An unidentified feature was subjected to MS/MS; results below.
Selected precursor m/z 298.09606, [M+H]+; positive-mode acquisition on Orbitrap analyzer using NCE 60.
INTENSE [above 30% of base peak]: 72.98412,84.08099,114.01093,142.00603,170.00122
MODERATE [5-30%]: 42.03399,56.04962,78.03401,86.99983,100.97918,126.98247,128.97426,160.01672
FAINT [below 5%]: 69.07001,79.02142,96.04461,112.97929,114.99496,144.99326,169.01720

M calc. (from [M+H]+): 298.09606 - 1.0073 = 297.0888 Da
Accurate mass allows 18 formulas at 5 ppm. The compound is C13H16ClN3O3 (+2.6 ppm, 7 rings plus double bonds).
Proposed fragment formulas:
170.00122 C7H5ClNO2+, loss of C6H12N2O
142.00603 C6H5ClNO+, loss of C7H12N2O2
126.98247 C5H2ClNO+, loss of C8H15N2O2
114.01093 C5H5ClN+, loss of C8H12N2O3
84.08099 C5H10N+, loss of C8H7ClN2O3
78.03401 C5H4N+, loss of C8H13ClN2O3
42.03399 C2H4N+, loss of C11H13ClN2O3
Candidate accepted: COc1ncc(C(=O)NC2CCCCNC2=O)cc1Cl, C13H16ClN3O3.
